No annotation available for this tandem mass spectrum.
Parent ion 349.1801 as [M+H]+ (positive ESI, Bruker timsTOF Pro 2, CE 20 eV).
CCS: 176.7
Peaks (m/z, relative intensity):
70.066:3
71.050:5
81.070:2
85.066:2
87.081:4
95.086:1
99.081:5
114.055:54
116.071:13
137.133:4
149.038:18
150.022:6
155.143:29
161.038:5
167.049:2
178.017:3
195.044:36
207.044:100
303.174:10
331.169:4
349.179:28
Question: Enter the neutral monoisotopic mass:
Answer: 348.1719
Question: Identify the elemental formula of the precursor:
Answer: C15H29N2O5S+
Question: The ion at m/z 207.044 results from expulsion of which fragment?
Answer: C9H18O
Question: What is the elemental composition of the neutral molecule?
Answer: C15H28N2O5S
Question: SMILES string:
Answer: CC(C)(C)C1OCCCC1CNS(=O)(=O)N1CCCC1C(=O)O
